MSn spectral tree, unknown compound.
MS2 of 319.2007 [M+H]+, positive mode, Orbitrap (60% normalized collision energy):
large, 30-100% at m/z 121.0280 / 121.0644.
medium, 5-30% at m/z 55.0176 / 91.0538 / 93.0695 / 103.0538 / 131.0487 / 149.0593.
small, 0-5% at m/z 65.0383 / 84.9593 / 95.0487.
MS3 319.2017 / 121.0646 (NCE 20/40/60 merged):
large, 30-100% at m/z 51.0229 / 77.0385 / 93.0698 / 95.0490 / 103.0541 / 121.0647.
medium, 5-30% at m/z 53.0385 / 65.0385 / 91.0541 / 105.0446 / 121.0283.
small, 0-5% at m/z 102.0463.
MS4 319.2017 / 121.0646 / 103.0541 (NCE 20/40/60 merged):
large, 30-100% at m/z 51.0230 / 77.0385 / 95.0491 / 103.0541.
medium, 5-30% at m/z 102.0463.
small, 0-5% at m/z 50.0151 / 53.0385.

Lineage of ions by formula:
C18H27N2O3+, minus C10H18N2O2 gives C8H9O+, minus H2O gives C8H7+
Elemental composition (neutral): C18H26N2O3. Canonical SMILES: CCOc1ccccc1C(=O)N1CCN(CC(O)C2CC2)CC1.
